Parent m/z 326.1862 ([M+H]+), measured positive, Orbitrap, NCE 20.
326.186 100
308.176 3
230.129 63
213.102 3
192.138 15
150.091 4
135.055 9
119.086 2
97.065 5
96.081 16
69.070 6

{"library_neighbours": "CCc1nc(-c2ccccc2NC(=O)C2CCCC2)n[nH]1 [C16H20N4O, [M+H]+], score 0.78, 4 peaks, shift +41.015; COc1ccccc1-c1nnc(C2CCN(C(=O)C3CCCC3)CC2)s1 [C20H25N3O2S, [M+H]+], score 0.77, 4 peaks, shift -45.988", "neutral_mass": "325.1790", "formula": "C19H23N3O2", "smiles": "O=C(C1CCCC1)N1CC2CCC2(Nc2nc3ccccc3o2)C1"}
